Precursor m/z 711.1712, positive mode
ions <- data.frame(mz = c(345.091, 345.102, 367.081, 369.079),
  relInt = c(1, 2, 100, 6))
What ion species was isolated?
[2M+Na]+
What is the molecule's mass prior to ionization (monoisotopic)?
344.0919
MolecularFormula:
C14H15F3N4OS
Rings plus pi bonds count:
8
MS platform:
Bruker timsTOF Pro 2
CE:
20 eV
CCS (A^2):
237.4
